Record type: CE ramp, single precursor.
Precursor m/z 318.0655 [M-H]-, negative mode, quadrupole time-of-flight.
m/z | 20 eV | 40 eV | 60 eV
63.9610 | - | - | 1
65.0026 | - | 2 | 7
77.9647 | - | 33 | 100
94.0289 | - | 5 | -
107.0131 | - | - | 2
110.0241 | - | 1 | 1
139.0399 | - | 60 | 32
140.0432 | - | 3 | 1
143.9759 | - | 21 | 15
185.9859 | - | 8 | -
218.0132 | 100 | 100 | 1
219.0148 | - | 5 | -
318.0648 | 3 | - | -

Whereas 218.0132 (C7H8NO5S-) is the most intense fragment under gentle conditions, 77.9647 (NO2S-) prevails under harsh ones.
Q: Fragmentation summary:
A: 218.0132 C7H8NO5S-, 143.9759 C4H2NO3S-, 139.0399 C7H7O3-, 77.9647 NO2S-
Q: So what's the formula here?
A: C12H17NO7S
Q: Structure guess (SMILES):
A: COC(=O)c1cc(S(=O)(=O)NC(C)(C)CC(=O)O)oc1C
